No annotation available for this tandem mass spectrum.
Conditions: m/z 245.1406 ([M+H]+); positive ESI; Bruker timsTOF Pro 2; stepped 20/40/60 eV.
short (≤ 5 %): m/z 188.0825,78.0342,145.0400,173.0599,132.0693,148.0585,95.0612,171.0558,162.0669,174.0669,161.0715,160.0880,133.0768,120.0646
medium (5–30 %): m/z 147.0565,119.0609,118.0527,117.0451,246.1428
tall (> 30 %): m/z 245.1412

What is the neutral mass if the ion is [M+H]+? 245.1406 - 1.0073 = 244.1333 Da.
Even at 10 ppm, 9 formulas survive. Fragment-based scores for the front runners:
C10H17FN4O2 -0.9 ppm, 9%
C5H18ClFN8 +2.6 ppm, 13%
C11H21N2O2P -3.0 ppm, 12%
C13H16N4O +3.7 ppm, 89%
C8H16F4N4 +9.1 ppm, 14%
Fragment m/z 147.0565 (C8H7N2O+) is derivable from C13H16N4O only; C8H16F4N4 lacks the atoms for it.
best_formula=C13H16N4O ppm_error=+3.7 rdbe=8
Annotated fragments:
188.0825 C10H10N3O+, loss of C3H7N
147.0565 C8H7N2O+, loss of C5H10N2
145.0400 C8H5N2O+, loss of C5H12N2
119.0609 C7H7N2+, loss of C6H10N2O
118.0527 C7H6N2+, loss of C6H11N2O
117.0451 C7H5N2+, loss of C6H12N2O
78.0342 C5H4N+, loss of C8H13N3O
These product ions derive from CC1CNCCN1C(=O)c1ccc2nccn2c1, molecular formula C13H16N4O.
